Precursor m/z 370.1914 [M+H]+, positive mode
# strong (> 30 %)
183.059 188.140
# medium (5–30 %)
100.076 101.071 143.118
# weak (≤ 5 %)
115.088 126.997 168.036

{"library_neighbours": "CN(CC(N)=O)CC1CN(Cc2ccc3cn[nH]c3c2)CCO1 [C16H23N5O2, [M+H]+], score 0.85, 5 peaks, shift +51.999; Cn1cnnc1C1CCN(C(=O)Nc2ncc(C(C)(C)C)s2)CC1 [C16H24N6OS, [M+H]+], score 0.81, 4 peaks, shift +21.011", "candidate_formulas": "C16H27N5O3S (+1.8 ppm), C13H26ClF2N7O (-3.8 ppm), C11H28ClN9OS (+4.1 ppm); 49 CHNOPSFCl formulas within 10 ppm", "formula": "C16H27N5O3S", "fragments": "188.140 C8H18N3O2+; 183.059 C8H11N2OS+; 143.118 C7H15N2O+", "smiles": "C(C1CN(C(=O)Nc2ncc(C(C)(C)C)s2)CCO1)N(C)CC(N)=O", "instrument": "Bruker timsTOF Pro 2", "collision_energy": "40 eV", "ccs": "186.3"}
